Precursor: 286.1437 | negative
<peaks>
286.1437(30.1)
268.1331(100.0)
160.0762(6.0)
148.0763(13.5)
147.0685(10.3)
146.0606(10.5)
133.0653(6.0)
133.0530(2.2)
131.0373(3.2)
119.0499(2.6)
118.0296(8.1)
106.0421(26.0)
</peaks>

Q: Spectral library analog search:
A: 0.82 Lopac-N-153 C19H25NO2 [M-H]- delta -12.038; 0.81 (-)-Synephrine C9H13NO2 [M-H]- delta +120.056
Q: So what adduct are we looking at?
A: [M-H]-
Q: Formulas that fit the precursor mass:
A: C12H21F4NO2 (+0.5 ppm), C12H22ClN5O (-1.1 ppm), C17H21NO3 (-4.1 ppm), C15H20F3NO (+4.4 ppm); 9 CHNOPSFCl formulas within 5 ppm
Q: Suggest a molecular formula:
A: C17H21NO3
Q: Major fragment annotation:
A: 268.1331 C17H18NO2-; 148.0763 C9H10NO-; 147.0685 C9H9NO-; 146.0606 C9H8NO-; 106.0421 C7H6O-
Q: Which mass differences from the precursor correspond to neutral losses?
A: H2O (water) to 268.1331
Q: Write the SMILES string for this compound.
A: CC(NCCc1ccc(O)cc1)C(O)c1ccc(O)cc1
Q: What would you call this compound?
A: ritodrine
Q: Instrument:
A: Orbitrap ID-X, MSn scans merged into one pseudo-MS2
Q: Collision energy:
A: stepped or merged NCE 20/30/40/60
